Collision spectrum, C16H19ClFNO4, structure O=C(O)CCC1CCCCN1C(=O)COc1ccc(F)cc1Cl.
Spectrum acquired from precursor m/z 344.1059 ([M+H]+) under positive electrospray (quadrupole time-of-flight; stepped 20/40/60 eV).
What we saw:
[84.0822,0.08] [C5H10N+]; [95.0305,0.24] [C6H4F+]; [123.0817,0.07]; [128.9911,0.39] [C6H3ClF+]; [131.0067,0.22] [C6H5ClF+]; [138.0925,0.12]; [140.1081,0.54] [C8H14NO+]; [159.0016,1.00] [C7H5ClFO+]; [298.1009,0.97] [C15H18ClFNO2+]; [326.0966,0.08] [C16H18ClFNO3+]; [344.1068,0.42] [C16H20ClFNO4+]
Ion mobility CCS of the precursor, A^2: 174.6
